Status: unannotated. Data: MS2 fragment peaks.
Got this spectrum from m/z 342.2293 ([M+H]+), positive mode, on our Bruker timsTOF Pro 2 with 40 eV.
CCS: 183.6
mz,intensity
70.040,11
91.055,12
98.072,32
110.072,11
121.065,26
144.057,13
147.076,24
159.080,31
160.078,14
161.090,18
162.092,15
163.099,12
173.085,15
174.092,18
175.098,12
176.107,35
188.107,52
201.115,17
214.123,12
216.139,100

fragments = 216.139 C14H18NO+; 188.107 C12H14NO+; 176.107 C11H14NO+; 159.080 C11H11O+; 98.072 C4H8N3+
formula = C19H27N5O
smiles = CCn1ncnc1CNC1CCN(C2CC2)C1c1cccc(OC)c1
name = 1-cyclopropyl-N-[(1-ethyl-1H-1,2,4-triazol-5-yl)methyl]-2-(3-methoxyphenyl)pyrrolidin-3-amine
